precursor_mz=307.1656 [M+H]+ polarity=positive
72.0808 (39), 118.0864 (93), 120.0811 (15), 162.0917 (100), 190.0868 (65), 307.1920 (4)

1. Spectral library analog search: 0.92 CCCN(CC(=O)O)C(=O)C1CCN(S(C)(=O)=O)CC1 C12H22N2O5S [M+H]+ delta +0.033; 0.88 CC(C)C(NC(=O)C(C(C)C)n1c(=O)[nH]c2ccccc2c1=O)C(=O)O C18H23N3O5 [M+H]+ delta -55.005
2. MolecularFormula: C16H22N2O4
3. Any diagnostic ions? 120.0811 = phenylalanine immonium; 72.0808 = valine immonium
4. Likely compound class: Amino acids, peptides, and analogues
5. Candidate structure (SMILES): CC(=O)NC(Cc1ccccc1)C(=O)NC(C(=O)O)C(C)C
6. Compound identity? acetyl-phenylalanylvaline
7. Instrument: Orbitrap ID-X
8. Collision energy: NCE 15%
